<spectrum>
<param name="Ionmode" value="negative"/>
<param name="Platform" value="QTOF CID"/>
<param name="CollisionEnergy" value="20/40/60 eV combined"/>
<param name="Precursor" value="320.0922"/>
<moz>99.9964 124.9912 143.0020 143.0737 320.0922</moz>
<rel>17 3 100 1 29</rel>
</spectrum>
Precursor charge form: [M-H]-. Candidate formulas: C14H16ClN5O2 (+0.7 ppm), C13H24NO2PS2 (+2.7 ppm), C20H13F2NO (+9.2 ppm); 63 CHNOPSFCl formulas within 10 ppm. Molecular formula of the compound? C14H16ClN5O2. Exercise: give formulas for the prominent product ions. 143.0020 C5H4ClN2O-, 99.9964 C4H3ClN-. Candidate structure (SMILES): CN1C(=O)CC(NC(=O)c2cc(Cl)c[nH]2)C1c1ccnn1C. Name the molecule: 4-chloro-N-[(2R,3R)-1-methyl-2-(1-methyl-1H-pyrazol-5-yl)-5-oxopyrrolidin-3-yl]-1H-pyrrole-2-carboxamide.
